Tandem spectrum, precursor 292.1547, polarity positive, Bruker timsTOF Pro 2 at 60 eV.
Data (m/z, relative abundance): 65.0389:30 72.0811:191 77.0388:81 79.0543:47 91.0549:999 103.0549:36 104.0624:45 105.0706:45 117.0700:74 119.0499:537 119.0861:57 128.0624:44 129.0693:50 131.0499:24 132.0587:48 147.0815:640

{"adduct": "[M+H]+", "fragments": "147.0815 C10H11O+; 119.0499 C8H7O+; 91.0549 C7H7+", "formula": "C16H21NO4", "smiles": "CCN(C(=O)Cc1ccc2c(c1)CCCO2)C(C)C(=O)O", "name": "2-[2-(3,4-dihydro-2H-1-benzopyran-6-yl)-N-ethylacetamido]propanoic acid"}
